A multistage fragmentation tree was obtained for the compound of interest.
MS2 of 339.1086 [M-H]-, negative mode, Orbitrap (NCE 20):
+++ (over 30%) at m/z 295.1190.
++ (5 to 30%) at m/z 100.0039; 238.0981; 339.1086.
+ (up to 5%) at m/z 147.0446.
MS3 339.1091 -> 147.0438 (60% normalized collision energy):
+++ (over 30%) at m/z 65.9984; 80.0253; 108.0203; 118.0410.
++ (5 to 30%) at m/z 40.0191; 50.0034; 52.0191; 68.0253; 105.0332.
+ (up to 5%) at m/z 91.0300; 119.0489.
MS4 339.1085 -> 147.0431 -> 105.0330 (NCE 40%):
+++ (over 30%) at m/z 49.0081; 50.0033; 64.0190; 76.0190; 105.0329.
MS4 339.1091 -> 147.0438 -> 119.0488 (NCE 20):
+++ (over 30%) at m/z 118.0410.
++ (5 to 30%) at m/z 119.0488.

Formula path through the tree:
C17H15N4O4- -(C10H10NO3)-> C7H5N3O- -(C2H2O)-> C5H3N3-
C17H15N4O4- -(C10H10NO3)-> C7H5N3O- -(CO)-> C6H5N3-
- What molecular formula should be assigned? C17H16N4O4
- What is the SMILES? O=C(O)CNC(=O)c1c(=O)cc(CCc2ccccc2)n2[nH]cnc12
- Identity: Enarodustat
